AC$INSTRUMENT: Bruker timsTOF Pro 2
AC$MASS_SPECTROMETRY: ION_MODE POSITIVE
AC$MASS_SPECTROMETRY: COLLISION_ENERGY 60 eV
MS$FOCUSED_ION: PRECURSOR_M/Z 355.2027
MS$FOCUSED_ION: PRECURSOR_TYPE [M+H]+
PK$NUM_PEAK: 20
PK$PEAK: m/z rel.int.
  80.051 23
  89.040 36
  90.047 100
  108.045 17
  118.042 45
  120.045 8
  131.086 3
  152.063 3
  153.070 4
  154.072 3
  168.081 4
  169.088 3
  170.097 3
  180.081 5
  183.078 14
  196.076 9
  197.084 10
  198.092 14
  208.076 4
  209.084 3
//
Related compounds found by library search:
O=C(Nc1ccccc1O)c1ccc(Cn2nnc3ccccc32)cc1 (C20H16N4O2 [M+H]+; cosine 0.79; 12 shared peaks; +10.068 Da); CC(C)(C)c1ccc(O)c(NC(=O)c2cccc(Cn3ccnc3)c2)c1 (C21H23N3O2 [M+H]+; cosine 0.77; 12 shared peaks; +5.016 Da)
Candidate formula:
C21H26N2O3
Looking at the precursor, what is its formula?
C21H27N2O3+
Interpreted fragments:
118.042 C8H6O+; 90.047 C7H6+; 89.040 C7H5+
Suggested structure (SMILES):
N1(Cc2ccc(C(=O)Nc3ccccc3OCCC)cc2)CCOCC1
